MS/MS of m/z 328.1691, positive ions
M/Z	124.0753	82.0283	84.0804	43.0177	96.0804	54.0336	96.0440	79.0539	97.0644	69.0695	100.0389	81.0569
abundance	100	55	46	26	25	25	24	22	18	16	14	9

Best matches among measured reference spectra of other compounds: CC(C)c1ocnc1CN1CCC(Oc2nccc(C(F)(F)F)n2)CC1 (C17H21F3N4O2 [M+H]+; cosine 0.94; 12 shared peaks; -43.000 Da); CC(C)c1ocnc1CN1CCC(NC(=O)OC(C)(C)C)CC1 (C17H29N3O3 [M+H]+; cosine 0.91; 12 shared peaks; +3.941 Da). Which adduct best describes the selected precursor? [M+H]+. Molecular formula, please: C15H25N3O3S. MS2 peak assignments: 124.0753 C7H10NO+, 96.0804 C6H10N+, 96.0440 C5H6NO+, 84.0804 C5H10N+, 82.0283 C4H4NO+, 79.0539 C6H7+, 69.0695 C5H9+, 54.0336 C3H4N+. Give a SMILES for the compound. CC(C)c1ocnc1CN1CCCC(NS(=O)(=O)C2CC2)C1. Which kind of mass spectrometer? Orbitrap ID-X. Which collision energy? NCE 60.
